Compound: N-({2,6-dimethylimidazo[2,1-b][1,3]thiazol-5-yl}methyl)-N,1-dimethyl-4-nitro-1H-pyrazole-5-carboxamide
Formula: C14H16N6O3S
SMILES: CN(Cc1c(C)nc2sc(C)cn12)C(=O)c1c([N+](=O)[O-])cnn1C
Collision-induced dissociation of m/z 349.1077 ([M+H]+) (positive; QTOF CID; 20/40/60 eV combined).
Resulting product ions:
peak_mz,intensity %,annotation
83.024,7.9,
139.033,4.5,C6H7N2S+
151.033,9.6,C7H7N2S+
153.048,3.9,C7H9N2S+
154.025,5.4,C5H4N3O3+
165.049,100.0,C8H9N2S+
167.049,7.6,
349.109,97.8,C14H17N6O3S+
Ion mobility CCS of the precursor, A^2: 174.7
